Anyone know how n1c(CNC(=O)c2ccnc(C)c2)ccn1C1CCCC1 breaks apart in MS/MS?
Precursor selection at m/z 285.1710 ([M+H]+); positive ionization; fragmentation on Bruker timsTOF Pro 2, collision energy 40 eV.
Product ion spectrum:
199.0993 9 C11H11N4+
174.1042 5 C10H12N3+
172.0891 9
149.1089 15 C9H13N2+
137.0709 12 C7H9N2O+
124.0879 5 C6H10N3+
120.0457 8 C7H6NO+
94.0650 6 C6H8N+
92.0497 20 C6H6N+
81.0450 100 C4H5N2+
69.0703 6 C5H9+
